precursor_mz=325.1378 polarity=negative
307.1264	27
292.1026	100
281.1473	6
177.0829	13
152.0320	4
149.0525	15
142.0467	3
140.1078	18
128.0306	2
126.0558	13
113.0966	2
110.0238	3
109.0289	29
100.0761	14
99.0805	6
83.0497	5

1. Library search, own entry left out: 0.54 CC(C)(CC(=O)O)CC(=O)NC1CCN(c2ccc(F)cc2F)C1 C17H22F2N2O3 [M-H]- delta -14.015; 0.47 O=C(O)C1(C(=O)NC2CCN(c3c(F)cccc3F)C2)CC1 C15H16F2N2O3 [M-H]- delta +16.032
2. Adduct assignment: [M-H]-
3. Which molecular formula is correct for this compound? C16H20F2N2O3
4. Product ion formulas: 307.1264 C16H17F2N2O2-, 292.1026 C15H14F2N2O2-, 177.0829 C10H10FN2-, 149.0525 C8H6FN2-, 140.1078 C8H14NO-, 126.0558 C6H8NO2-, 109.0289 C6H5O2-, 100.0761 C5H10NO-
5. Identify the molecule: 3-{[1-(2,4-difluorophenyl)pyrrolidin-3-yl]carbamoyl}-2,2-dimethylpropanoic acid
6. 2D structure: CC(C)(CC(=O)NC1CCN(c2ccc(F)cc2F)C1)C(=O)O
7. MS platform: Bruker timsTOF Pro 2
8. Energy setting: 40 eV
9. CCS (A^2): 174.2
